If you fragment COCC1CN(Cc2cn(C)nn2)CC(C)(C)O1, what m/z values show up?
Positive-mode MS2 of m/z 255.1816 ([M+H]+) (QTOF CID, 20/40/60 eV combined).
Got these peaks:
Product m/z   abundance  Annotation
    68.0505          72      C4H6N+
    84.0817         152     C5H10N+
    97.0778          59
    98.0970          71     C6H12N+
   110.0973          26     C7H12N+
   112.1128          25     C7H14N+
   123.0925          29
   125.0828          99     C5H9N4+
   151.0986          57    C7H11N4+
   158.1184          26   C8H16NO2+
   159.1261          55
   160.1339         171   C8H18NO2+
   172.1338         302   C9H18NO2+
   183.1250         240   C8H15N4O+
   227.1762          75
   255.1824         999 C12H23N4O2+
